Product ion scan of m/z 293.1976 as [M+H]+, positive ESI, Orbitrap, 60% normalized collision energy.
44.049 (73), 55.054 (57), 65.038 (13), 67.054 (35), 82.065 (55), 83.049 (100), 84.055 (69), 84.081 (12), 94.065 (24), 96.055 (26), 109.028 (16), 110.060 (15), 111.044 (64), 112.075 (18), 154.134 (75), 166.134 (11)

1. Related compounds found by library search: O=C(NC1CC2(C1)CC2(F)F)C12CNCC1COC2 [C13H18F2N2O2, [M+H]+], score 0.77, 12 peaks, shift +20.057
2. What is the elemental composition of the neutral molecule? C15H24N4O2
3. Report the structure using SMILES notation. CC(C)CCn1ccc(NC(=O)C23CNCC2COC3)n1
